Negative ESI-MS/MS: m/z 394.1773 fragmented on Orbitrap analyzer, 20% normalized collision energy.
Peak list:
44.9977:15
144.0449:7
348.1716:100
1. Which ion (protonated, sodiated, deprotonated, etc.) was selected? [M+HCOO]-
2. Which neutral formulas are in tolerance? C12H25FN7O2P (-0.1 ppm), C21H23N3O2 (+0.2 ppm), C13H24F5N3O2 (+0.7 ppm); 19 CHNOPSFCl formulas within 5 ppm
3. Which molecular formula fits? C21H23N3O2
4. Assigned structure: O=C1Cc2cc(CNC(=O)NC3CCCCc4ccccc43)ccc2N1
